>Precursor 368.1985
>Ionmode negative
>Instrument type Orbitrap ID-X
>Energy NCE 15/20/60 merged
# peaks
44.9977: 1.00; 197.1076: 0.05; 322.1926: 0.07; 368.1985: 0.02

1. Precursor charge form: [M+HCOO]-
2. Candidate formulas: C20H25N3O (+1.7 ppm), C10H23F2N9O (+2.9 ppm), C12H29N5O3S (+3.7 ppm), C10H26FN9S (-4.0 ppm); 8 CHNOPSFCl formulas within 5 ppm
3. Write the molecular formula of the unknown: C20H25N3O
4. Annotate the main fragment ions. 322.1926 C20H24N3O-, 197.1076 C13H13N2-
5. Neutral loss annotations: CH2O2 (formic acid from the adduct) to 322.1926
6. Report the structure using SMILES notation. O=C(Nc1cccc(CCc2ccccn2)c1)NC1CCCCC1
